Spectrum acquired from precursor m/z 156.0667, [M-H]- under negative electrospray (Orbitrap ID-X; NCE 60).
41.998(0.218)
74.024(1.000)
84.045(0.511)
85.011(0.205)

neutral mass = 157.0739
formula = C7H11NO3
precursor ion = C7H10NO3-
fragments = 84.045 C4H6NO-; 74.024 C2H4NO2-; 41.998 CNO-
diagnostic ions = 74.024 = glycinate, 41.998 = cyanate
groups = carboxylic acid; amide
smiles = C(=O)(O)CNC(=O)C1CCC1
